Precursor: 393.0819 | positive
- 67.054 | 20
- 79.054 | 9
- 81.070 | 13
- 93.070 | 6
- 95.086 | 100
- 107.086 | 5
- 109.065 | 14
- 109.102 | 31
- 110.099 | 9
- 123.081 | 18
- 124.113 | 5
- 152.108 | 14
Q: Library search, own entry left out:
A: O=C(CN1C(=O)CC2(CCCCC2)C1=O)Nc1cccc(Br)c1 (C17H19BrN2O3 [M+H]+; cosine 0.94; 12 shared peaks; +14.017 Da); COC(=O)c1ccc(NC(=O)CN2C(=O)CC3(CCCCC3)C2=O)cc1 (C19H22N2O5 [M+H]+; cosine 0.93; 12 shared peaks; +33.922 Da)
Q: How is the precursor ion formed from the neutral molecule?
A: [M+H]+
Q: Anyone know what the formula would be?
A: C18H21BrN2O3
Q: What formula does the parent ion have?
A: C18H22BrN2O3+
Q: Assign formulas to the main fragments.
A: 152.108 C9H14NO+; 123.081 C8H11O+; 109.102 C8H13+; 109.065 C7H9O+; 95.086 C7H11+; 81.070 C6H9+; 79.054 C6H7+; 67.054 C5H7+
Q: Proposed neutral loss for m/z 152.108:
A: C9H8BrNO2
Q: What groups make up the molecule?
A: amide, imide, benzene ring, aryl bromide
Q: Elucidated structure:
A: N(C(=O)CN1C(=O)CC2(CCCCC2)C1=O)c1ccc(C)c(Br)c1
Q: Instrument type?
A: Bruker timsTOF Pro 2
Q: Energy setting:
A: 60 eV
Q: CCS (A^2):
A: 187.2
